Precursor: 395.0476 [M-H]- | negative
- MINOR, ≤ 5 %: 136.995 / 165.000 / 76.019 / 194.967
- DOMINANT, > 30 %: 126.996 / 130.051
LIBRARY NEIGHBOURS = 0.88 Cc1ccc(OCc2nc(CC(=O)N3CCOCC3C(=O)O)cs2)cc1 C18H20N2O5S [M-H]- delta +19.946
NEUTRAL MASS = 396.0547
FORMULA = C17H17ClN2O5S
FRAGMENTS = 130.051 C5H8NO3-; 126.996 C6H4ClO-
SMILES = O=C(O)C1COCCN1C(=O)Cc1csc(COc2ccc(Cl)cc2)n1
INSTRUMENT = Bruker timsTOF Pro 2
COLLISION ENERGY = 60 eV
CCS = 187.2
